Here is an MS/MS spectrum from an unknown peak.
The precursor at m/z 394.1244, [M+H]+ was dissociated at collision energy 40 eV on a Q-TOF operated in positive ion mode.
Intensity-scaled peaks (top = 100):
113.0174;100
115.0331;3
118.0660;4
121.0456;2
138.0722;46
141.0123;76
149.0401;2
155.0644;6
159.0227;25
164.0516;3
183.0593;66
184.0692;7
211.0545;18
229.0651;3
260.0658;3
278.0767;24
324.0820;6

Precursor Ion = C18H21FN3O4S+
Formula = C18H20FN3O4S
Groups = carboxylic acid; amide; benzene ring; thiazole; aryl fluoride
Smiles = CC(C)C(=O)Nc1nc(CC(=O)NC(Cc2ccc(F)cc2)C(=O)O)cs1
